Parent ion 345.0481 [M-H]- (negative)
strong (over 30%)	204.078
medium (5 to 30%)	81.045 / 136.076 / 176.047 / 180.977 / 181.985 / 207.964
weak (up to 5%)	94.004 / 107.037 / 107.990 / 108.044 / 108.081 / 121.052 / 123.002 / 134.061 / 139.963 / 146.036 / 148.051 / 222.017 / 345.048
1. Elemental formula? C15H14N4O2S2
2. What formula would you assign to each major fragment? 207.964 C7H2N3OS2-, 136.076 C8H10NO-, 81.045 C4H5N2-
3. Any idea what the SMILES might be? O=C(Nc1nnc(-c2ccsc2)s1)N(Cc1ccoc1)C1CC1
4. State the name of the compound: 1-cyclopropyl-1-[(furan-3-yl)methyl]-3-[5-(thiophen-3-yl)-1,3,4-thiadiazol-2-yl]urea
5. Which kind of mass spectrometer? Bruker timsTOF Pro 2
6. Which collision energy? 40 eV
7. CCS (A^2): 183.5
